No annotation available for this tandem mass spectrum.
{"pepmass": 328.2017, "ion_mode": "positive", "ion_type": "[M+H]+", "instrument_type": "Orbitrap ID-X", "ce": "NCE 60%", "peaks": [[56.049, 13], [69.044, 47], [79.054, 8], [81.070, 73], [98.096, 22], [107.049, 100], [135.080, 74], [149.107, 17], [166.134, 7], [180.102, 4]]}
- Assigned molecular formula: C19H25N3O2
- SMILES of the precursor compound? CCOc1ccc(CC(=O)NC2CCC(n3cccn3)CC2)cc1
